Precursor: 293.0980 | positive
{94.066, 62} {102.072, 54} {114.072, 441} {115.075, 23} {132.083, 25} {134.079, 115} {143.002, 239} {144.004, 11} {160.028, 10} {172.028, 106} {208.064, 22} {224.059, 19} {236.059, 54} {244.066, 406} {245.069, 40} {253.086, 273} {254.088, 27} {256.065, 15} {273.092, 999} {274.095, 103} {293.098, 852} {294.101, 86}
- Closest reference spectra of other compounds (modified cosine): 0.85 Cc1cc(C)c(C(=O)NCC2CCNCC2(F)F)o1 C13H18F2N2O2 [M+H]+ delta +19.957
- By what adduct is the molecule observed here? [M+H]+
- Empirical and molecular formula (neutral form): C11H15ClF2N4O
- Calculated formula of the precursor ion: C11H16ClF2N4O+
- SMILES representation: C1(CNC(=O)c2c(Cl)cnn2C)CCNCC1(F)F
- MS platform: Bruker timsTOF Pro 2
- Which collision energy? 20 eV
- CCS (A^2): 162.8
